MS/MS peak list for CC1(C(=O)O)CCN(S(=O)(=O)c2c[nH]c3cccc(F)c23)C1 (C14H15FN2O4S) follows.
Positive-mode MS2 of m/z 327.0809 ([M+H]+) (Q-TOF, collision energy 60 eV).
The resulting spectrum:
strong (>30%): 134.041 [C8H5FN+] 150.036
medium (5-30%): 75.023 84.081 [C5H10N+] 95.030 107.030 122.041 123.025
CCS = 166.1
